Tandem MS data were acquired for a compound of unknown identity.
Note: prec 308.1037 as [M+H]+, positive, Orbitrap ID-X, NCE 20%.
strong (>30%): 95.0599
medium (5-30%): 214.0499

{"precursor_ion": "C17H14N3O3+", "fragments": "214.0499 C12H8NO3+, 95.0599 C5H7N2+", "formula": "C17H13N3O3", "smiles": "O=C(Nc1ccccc1C(=O)Nc1ccncc1)c1ccco1"}
